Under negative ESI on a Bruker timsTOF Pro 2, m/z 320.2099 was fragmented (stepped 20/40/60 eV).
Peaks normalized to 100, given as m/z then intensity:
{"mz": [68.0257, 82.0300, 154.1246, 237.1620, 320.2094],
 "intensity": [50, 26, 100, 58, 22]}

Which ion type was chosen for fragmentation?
[M-H]-
Molecule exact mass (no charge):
321.2165
Molecular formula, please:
C16H27N5O2
Can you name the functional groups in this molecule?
amide, alcohol, tertiary amine, pyrrolidine
In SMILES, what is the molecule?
CC1CCC(NC(=O)CN2CCC(O)(Cn3ccnn3)C2)CC1
